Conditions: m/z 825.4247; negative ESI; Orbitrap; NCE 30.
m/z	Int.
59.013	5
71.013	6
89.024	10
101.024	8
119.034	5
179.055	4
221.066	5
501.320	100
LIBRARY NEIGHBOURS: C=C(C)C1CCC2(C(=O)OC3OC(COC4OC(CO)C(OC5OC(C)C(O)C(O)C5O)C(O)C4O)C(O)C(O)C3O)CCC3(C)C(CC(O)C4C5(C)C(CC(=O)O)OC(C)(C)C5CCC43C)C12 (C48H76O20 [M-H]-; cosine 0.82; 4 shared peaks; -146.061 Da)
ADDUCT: [M-H]-
NEUTRAL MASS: 826.4351
FORMULA: C42H66O16
FRAGMENTS: 501.320 C30H45O6-, 101.024 C4H5O3-, 89.024 C3H5O3-
CLASS: Terpene glycosides
GROUPS: carboxylic acid; ester; alcohol; glycoside
SMILES: CC1CCC2(C(=O)OC3OC(COC4OC(CO)C(O)C(O)C4O)C(O)C(O)C3O)CCC3(C)C(=CCC4C5(C)CCC(O)C(C)(C(=O)O)C5CCC43C)C2C1(C)O
